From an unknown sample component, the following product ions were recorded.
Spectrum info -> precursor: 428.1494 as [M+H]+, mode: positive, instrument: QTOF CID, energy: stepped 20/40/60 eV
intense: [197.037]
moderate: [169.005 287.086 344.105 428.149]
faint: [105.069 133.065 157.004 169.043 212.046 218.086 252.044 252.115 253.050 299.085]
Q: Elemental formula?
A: C21H22ClN5O3
Q: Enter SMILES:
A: Cc1nnnn1C(Cc1ccccc1)C(=O)NCc1cc(Cl)c2c(c1)OCCCO2
